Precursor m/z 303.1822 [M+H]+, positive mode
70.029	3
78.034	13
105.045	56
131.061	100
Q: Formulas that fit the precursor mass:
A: C8H24ClFN8O (+1.2 ppm), C16H22N4O2 (+2.1 ppm), C11H23ClN8 (+5.0 ppm), C11H22F4N4O (+6.5 ppm), C15H26O6 (+6.6 ppm); 16 CHNOPSFCl formulas within 10 ppm
Q: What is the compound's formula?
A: C16H22N4O2
Q: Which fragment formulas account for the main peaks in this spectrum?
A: 131.061 C8H7N2+; 78.034 C5H4N+
Q: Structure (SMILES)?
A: CCC1(C)CN(C(=O)NCc2cn3ccccc3n2)CCO1
Q: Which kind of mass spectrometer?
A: Bruker timsTOF Pro 2
Q: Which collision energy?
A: 60 eV
Q: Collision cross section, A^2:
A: 175.3
